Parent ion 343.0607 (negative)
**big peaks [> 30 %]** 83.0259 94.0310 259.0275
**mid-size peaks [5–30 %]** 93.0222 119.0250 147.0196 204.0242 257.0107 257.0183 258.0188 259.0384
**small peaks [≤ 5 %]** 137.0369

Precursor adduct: [M-H]-. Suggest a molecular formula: C16H13ClN4O3. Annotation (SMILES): Cc1nc(C(NC(=O)c2cncc(O)c2)c2ccc(Cl)cc2)no1. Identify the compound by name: N-[(4-chlorophenyl)(5-methyl-1,2,4-oxadiazol-3-yl)methyl]-5-hydroxypyridine-3-carboxamide. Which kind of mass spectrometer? Bruker timsTOF Pro 2. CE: 40 eV. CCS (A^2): 191.3.
